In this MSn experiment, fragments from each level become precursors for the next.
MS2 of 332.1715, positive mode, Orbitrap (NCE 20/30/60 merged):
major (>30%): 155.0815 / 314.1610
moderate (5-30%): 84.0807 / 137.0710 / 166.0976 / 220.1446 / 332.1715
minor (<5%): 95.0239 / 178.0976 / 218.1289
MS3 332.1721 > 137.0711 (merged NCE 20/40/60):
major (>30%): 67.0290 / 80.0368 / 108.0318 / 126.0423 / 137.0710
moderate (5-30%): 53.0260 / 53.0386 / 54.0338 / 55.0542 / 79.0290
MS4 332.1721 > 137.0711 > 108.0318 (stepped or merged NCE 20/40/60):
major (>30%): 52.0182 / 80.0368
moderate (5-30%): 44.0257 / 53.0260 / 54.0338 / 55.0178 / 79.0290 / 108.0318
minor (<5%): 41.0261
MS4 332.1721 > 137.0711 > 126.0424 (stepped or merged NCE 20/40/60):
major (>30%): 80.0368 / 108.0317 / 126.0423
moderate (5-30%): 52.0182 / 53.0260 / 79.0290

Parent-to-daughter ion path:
C16H22N5O3+ -(C9H13N3O2)-> C7H9N2O+ -(C2H5)-> C5H4N2O+
What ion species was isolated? [M+H]+
What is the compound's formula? C16H21N5O3
Please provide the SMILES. C(=O)(O)c1cnn(C2CCN(C(=O)c3cc(CCC)[nH]n3)CC2)c1
